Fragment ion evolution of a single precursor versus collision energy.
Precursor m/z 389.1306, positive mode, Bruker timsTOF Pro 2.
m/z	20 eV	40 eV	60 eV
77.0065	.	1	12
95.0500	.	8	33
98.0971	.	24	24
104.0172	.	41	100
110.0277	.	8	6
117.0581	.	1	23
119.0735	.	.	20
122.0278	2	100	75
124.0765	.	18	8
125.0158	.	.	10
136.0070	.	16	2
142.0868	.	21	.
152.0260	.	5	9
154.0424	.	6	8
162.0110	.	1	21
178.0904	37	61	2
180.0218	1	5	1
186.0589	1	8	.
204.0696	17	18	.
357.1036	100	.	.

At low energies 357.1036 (C16H22ClN2O3S+) dominates the spectrum; 104.0172 (C3H6NOS+) does so at high energies.
adduct	[M+H]+
formula	C17H25ClN2O4S
smiles	COC(CNC(=O)N1CCC(C)(C)S(=O)(=O)CC1)c1ccc(Cl)cc1
